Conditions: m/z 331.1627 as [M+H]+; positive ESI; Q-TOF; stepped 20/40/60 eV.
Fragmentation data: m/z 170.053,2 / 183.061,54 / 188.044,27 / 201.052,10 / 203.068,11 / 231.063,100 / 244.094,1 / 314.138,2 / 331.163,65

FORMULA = C19H20F2N2O
SMILES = Cc1cc(F)ccc1-c1ccc(C(=O)N2CCC(CN)C2)cc1F
NAME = 1-(1-{2,4'-difluoro-2'-methyl-[1,1'-biphenyl]-4-carbonyl}pyrrolidin-3-yl)methanamine
